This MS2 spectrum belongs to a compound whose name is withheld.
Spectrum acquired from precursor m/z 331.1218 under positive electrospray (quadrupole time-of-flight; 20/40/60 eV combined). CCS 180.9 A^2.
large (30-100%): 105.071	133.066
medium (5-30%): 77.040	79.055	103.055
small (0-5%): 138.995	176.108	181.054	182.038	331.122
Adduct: [M+H]+
Formula: C18H19ClN2O2
Smiles: c1cccc(C(=O)NCCNC(=O)c2cc(C)ccc2C)c1Cl
